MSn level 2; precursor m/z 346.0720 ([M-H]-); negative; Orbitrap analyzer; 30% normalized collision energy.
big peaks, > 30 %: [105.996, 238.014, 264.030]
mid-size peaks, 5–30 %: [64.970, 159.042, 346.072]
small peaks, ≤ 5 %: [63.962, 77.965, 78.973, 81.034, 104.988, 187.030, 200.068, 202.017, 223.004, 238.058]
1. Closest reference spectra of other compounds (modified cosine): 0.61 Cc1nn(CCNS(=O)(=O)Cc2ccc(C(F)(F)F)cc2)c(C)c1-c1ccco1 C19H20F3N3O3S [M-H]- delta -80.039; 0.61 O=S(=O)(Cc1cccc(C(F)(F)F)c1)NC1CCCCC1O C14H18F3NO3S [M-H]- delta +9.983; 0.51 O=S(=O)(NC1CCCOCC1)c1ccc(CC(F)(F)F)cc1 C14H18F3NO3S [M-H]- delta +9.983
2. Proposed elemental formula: C15H16F3NO3S
3. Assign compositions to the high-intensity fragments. 264.030 C13H8F2NOS-; 105.996 C2H4NO2S-; 64.970 HO2S-
4. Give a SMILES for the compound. CC(Cc1ccco1)NS(=O)(=O)Cc1ccc(C(F)(F)F)cc1
